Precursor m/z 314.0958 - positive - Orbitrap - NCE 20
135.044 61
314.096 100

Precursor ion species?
[M+H]+
State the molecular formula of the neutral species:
C16H15N3O2S
Calculated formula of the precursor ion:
C16H16N3O2S+
Assign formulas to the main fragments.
135.044 C8H7O2+
Which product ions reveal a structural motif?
135.044 = methylenedioxybenzyl or methoxybenzoyl
Anyone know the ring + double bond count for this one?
11
Compound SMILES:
O1COc2ccc(CNc3ncnc4sc(C)c(C)c34)cc21
